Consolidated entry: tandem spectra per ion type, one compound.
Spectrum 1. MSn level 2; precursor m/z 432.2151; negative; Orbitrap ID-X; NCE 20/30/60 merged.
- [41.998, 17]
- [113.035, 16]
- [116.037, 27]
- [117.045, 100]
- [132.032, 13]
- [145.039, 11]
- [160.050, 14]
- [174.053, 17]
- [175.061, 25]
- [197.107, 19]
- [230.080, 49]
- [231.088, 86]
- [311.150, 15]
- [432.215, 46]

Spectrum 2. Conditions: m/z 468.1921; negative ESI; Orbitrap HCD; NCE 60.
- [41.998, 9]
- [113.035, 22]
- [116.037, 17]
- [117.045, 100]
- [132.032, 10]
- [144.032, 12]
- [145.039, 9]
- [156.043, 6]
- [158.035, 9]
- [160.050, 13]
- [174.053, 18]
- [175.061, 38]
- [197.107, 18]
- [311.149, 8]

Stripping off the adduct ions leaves 433.2224 from 432.2151 as [M-H]-, 433.2227 from 468.1921 as [M+Cl]-.
Top-ranked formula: C23H27N7O2
Main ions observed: from the [M+Cl]- precursor, 41.998 CNO-
Molecular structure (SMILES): CCC(=O)NNC(=O)c1ccc(-n2nnnc2C2(Nc3ccccc3)CCCCC2)cc1
